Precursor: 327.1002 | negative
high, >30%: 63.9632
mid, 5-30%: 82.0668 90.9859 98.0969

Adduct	[M-H]-
Formula	C12H19F3N2O3S
Fragments	98.0969 C6H12N-; 90.9859 C2H3O2S-; 63.9632 O2S-
Smiles	CC1CCS(=O)(=O)CCN1C(=O)NCC1(C(F)(F)F)CC1
Instrument	Bruker timsTOF Pro 2
Collision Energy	60 eV
Ccs	167.2
